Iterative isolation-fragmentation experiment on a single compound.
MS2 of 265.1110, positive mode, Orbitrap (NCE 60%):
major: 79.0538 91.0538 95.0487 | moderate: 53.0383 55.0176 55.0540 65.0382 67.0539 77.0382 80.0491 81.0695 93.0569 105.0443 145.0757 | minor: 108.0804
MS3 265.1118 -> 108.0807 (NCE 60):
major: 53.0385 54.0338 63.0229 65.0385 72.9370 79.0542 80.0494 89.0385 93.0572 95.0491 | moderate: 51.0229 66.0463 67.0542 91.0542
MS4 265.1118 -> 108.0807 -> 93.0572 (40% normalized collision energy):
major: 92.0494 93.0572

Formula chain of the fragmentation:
C12H17N4OS+ -(C5H7N3OS)-> C7H10N+ -(CH3)-> C6H7N+
{"adduct": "[M+H]+", "formula": "C12H16N4OS", "smiles": "CSCc1cn(Cc2noc3c2CCCC3)nn1", "name": "3-({4-[(methylsulfanyl)methyl]-1H-1,2,3-triazol-1-yl}methyl)-4,5,6,7-tetrahydro-1,2-benzoxazole"}
